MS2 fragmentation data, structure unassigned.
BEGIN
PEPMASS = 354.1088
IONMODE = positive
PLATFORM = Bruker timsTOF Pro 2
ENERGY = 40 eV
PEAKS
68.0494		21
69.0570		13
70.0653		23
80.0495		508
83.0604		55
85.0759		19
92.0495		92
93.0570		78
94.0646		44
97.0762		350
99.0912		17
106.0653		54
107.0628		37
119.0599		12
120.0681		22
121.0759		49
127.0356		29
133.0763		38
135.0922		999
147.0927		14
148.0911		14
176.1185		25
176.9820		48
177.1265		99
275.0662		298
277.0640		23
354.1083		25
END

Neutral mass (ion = [M+H]+): 354.1088 - 1.0073 = 353.1015 Da.
98 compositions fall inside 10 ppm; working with C16H17F2N3O2S (+1.6 ppm; RDBE 9).
Interpretation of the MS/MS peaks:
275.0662 C11H13F2N2O2S+, loss of C5H5N
135.0922 C8H11N2+, loss of C8H7F2NO2S
97.0762 C5H9N2+, loss of C11H9F2NO2S
93.0570 C6H7N+, loss of C10H11F2N2O2S
92.0495 C6H6N+, loss of C10H12F2N2O2S
83.0604 C4H7N2+, loss of C12H11F2NO2S
80.0495 C5H6N+, loss of C11H12F2N2O2S
Bond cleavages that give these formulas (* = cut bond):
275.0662 *CN1CCN(S(=O)(=O)c2ccc(F)cc2F)CC1
97.0762 *CN1CCN(*)CC1
93.0570 *Cc1ccncc1
92.0495 *Cc1ccncc1
Record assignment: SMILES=O=S(=O)(c1ccc(F)cc1F)N1CCN(Cc2ccncc2)CC1; formula=C16H17F2N3O2S
Similar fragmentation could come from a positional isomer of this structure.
